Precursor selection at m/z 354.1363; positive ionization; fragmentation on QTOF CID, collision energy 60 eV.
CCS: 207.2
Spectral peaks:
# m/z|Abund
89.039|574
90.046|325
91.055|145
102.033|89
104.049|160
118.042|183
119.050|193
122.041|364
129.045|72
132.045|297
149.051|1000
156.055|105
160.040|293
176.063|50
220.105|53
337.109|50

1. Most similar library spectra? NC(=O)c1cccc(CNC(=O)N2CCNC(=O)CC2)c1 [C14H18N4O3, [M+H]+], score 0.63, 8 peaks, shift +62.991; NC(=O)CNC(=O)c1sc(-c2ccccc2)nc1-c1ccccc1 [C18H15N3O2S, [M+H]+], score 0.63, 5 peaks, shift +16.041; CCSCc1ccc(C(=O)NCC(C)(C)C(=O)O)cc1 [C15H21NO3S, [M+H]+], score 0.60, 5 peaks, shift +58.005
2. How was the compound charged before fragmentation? [M+H]+
3. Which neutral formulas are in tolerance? C18H16FN5O2 (+0.6 ppm), C12H24ClF4N3S (-7.2 ppm), C16H26Cl2FNO2 (-9.7 ppm); 67 CHNOPSFCl formulas within 10 ppm
4. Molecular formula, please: C18H16FN5O2
5. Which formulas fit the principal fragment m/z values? 160.040 C9H6NO2+, 132.045 C8H6NO+, 89.039 C7H5+
6. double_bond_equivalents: 13
7. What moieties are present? amide, urea, benzene ring, pyrazole, aryl fluoride
8. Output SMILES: NC(=O)NCc1ccc(C(=O)Nc2c[nH]nc2-c2ccccc2F)cc1
9. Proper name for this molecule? 4-[(carbamoylamino)methyl]-N-[3-(2-fluorophenyl)-1H-pyrazol-4-yl]benzamide
